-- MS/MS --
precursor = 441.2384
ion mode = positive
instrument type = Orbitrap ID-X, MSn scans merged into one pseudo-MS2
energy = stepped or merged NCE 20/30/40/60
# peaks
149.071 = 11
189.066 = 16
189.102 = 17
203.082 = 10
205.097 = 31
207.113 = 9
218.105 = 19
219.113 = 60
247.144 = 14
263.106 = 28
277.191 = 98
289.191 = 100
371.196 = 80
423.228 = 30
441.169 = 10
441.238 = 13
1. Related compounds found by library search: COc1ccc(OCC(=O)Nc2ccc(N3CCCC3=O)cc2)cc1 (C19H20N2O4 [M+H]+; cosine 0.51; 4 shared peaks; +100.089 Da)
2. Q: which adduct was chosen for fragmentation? [M+H]+
3. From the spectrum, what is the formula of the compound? C25H32N2O5
4. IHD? 11
5. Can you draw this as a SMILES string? C1Oc2ccc(NC(=O)COc3cccc(OC)c3)cc2N(CCC(C)C)C(=O)C1(C)C
